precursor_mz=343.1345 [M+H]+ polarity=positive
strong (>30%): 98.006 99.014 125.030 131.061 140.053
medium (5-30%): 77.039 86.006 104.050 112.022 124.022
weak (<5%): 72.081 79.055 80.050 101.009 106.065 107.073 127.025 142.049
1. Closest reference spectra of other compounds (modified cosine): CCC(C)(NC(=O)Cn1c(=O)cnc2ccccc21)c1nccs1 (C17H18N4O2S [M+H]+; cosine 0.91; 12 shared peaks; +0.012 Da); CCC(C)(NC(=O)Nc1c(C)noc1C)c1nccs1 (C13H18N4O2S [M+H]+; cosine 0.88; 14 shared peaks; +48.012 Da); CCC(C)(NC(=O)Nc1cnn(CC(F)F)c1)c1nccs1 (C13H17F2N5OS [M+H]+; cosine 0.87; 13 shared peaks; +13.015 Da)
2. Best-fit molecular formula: C16H18N6OS
3. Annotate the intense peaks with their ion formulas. 140.053 C7H10NS+; 125.030 C6H7NS+; 124.022 C6H6NS+; 112.022 C5H6NS+; 107.073 C7H9N+; 104.050 C7H6N+; 86.006 C3H4NS+; 77.039 C6H5+
4. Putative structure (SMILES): CCC(C)(NC(=O)Cc1ccc(-n2cnnn2)cc1)c1nccs1
5. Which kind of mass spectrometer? Bruker timsTOF Pro 2
6. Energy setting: 60 eV
7. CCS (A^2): 185.4
